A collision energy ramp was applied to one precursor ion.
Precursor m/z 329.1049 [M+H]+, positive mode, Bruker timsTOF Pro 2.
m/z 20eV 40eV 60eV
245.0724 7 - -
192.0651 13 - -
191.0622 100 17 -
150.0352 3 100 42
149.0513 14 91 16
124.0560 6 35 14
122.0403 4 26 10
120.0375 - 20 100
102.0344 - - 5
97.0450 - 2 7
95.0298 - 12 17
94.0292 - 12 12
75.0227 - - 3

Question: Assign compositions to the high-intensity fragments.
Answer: 191.0622 C10H8FN2O+, 150.0352 C8H5FNO+, 149.0513 C8H6FN2+, 124.0560 C7H7FN+, 122.0403 C7H5FN+, 95.0298 C6H4F+, 94.0292 C5H4NO+
Question: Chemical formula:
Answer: C16H13FN4O3
Question: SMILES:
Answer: n1cccc(O)c1C(=O)NC(c1noc(C)n1)c1ccccc1F
